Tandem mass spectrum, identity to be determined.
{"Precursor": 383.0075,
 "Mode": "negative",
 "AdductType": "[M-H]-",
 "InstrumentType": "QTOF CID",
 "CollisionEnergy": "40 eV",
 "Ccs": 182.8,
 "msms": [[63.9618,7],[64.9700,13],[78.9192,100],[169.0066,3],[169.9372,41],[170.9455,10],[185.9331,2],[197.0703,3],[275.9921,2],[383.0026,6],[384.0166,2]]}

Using [M-H]-, the arithmetic 383.0075 + 1.0073 gives 384.0148 Da for M.
Elemental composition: C15H17BrN2O3S, +1.2 ppm, RDBE 8.
Sub-formulas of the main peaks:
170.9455 C6H4BrO-, loss of C9H12N2O2S
169.9372 C6H3BrO-, loss of C9H13N2O2S
169.0066 C6H5N2O2S-, loss of C9H11BrO
78.9192 Br-, loss of C15H16N2O3S; bromide
64.9700 HO2S-, loss of C15H15BrN2O
63.9618 O2S-, loss of C15H16BrN2O
Hence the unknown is CCCOc1cc(S(=O)(=O)NCc2cccnc2)ccc1Br, corresponding to C15H17BrN2O3S.
